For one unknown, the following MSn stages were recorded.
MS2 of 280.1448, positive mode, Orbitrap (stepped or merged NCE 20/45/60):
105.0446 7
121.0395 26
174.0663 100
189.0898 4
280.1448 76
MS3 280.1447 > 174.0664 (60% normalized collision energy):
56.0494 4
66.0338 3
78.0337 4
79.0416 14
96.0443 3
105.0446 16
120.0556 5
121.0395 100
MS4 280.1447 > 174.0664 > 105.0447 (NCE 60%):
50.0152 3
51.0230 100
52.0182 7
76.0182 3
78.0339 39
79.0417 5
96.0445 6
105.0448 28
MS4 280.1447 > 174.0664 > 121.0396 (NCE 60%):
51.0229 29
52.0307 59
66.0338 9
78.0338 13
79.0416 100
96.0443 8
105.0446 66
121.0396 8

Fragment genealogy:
C17H18N3O+ -(C8H10)-> C9H8N3O+ -(C3H3NO)-> C6H5N2+
C17H18N3O+ -(C8H10)-> C9H8N3O+ -(C3H3N)-> C6H5N2O+
adduct	[M+H]+
formula	C17H17N3O
smiles	c1ccncc1-c1noc(C(CC)Cc2ccccc2)n1
